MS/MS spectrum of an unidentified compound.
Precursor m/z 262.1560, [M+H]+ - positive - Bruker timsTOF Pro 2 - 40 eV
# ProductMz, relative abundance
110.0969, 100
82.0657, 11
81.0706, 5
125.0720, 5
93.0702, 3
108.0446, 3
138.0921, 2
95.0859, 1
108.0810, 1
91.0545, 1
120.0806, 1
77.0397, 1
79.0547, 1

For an [M+H]+ ion, the uncharged species has mass 262.1560 - 1.0073 = 261.1487 Da.
Taking C14H19N3O2 from the 9 candidates at 10 ppm (+3.8 ppm error, RDBE 7).
Product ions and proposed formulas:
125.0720 C6H9N2O+, loss of C8H11NO
110.0969 C7H12N+, loss of C7H8N2O2
82.0657 C5H8N+, loss of C9H12N2O2
81.0706 C6H9+, loss of C8H11N3O2
The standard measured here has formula C14H19N3O2 and structure O=C(NCc1cncc(O)c1)C12CCCC1NCC2.
